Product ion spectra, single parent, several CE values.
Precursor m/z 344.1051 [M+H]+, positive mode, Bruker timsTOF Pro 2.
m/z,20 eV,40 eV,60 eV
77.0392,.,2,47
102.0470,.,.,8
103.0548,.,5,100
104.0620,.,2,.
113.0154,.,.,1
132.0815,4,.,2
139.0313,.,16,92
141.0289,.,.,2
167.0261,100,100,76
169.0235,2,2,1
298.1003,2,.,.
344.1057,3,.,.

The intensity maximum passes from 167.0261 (C9H8ClO+) at low energy to 103.0548 (C8H7+) at high energy.
What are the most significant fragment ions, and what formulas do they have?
167.0261 C9H8ClO+, 139.0313 C8H8Cl+, 103.0548 C8H7+, 77.0392 C6H5+
Give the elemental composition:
C19H18ClNO3
Structure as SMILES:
Cc1cc(Cl)c(C(=O)N2CCC(C(=O)O)c3ccccc32)cc1C
